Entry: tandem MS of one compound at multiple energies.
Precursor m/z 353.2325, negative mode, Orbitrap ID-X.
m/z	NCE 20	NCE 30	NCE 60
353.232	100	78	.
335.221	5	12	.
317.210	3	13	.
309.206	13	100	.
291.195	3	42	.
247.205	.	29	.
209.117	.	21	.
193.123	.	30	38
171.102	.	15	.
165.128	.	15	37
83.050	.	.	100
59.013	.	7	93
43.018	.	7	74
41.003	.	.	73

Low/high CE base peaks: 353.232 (C20H33O5-) / 83.050 (C5H7O-).
- So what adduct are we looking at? [M-H]-
- Annotate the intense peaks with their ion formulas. 335.221 C20H31O4-, 317.210 C20H29O3-, 309.206 C18H29O4-, 291.195 C18H27O3-, 247.205 C17H27O-, 209.117 C12H17O3-, 193.123 C12H17O2-, 171.102 C9H15O3-
- Predicted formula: C20H34O5
- Proposed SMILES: CCCCCC(O)C=CC1C(O)CC(O)C1CC=CCCCC(=O)O
- Compound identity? (Z)-7-[(1R,3R,5S)-3,5-dihydroxy-2-[(E,3S)-3-hydroxyoct-1-enyl]cyclopentyl]hept-5-enoic acid
- Natural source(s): Larix sibirica, Homo sapiens, Allium sativum, Allium cepa and others
